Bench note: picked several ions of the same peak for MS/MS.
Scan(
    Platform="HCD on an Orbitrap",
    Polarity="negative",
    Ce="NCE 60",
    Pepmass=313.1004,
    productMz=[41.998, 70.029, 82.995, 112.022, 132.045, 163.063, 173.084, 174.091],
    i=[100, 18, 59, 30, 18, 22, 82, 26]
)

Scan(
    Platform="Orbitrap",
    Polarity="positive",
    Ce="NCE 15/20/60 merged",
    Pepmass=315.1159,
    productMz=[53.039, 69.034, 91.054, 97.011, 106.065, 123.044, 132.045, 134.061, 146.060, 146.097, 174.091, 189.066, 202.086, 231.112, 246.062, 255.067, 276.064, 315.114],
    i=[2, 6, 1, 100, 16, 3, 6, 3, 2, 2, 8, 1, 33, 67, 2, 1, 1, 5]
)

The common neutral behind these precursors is 314.1077 from 313.1004 as [M-H]-; 314.1086 from 315.1159 as [M+H]+.
{"formula": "C17H18N2O2S", "fragments": "from the [M-H]- precursor, 174.091 C11H12NO-; 173.084 C11H11NO-; 112.022 C5H6NS-; 82.995 C4H3S-; 41.998 CNO-", "smiles": "O=C(Cc1ccc(NC(=O)C2CC2)cc1)NCc1cccs1"}
